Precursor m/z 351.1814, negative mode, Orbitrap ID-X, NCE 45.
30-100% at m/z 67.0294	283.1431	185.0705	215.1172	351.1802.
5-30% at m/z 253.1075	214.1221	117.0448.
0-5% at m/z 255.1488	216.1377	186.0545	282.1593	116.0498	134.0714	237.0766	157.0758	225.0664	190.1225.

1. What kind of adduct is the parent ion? [M-H]-
2. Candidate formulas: C12H28N6O4S (-1.7 ppm), C17H28ClF3N2 (-1.8 ppm), C20H32OS2 (-2.2 ppm), C20H24N4O2 (-3.5 ppm), C12H25FN6O5 (+4.6 ppm); 22 CHNOPSFCl formulas within 5 ppm
3. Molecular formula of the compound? C20H24N4O2
4. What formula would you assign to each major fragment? 283.1431 C17H19N2O2-; 255.1488 C16H19N2O-; 253.1075 C14H13N4O-; 185.0705 C11H9N2O-; 67.0294 C3H3N2-
5. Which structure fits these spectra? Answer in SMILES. Cc1oc(-c2ccc(NC(=O)CC(C)(C)C)cc2)nc1Cn1cccn1
6. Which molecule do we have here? 3,3-DIMETHYL-N-(4-{5-METHYL-4-[(1H-PYRAZOL-1-YL)METHYL]-1,3-OXAZOL-2-YL}PHENYL)BUTANAMIDE
